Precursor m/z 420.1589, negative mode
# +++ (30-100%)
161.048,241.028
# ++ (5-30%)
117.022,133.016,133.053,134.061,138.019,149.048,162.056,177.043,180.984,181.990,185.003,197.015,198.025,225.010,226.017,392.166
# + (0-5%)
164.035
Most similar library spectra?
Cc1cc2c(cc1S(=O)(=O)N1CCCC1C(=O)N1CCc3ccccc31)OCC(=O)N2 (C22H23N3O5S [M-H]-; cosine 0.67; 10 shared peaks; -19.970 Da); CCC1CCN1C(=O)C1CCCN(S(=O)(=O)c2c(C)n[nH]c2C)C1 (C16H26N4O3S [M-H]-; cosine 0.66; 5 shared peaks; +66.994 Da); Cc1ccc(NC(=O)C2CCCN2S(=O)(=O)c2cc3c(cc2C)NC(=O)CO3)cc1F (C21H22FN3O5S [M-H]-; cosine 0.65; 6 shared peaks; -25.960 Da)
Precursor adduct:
[M-H]-
So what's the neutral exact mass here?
421.1671
Formulas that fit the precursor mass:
C15H28ClN7O3S (-0.3 ppm), C20H27N3O5S (-2.3 ppm), C19H30F2NO3PS (+2.3 ppm), C16H28F5N3S2 (+4.0 ppm); 73 CHNOPSFCl formulas within 5 ppm
Best-fit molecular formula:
C20H27N3O5S
Inferred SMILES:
CC1Oc2ccc(S(=O)(=O)N3CCC(C(=O)NC4CCCC4)CC3)cc2NC1=O
Which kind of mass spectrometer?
Orbitrap ID-X
Which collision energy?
NCE 60
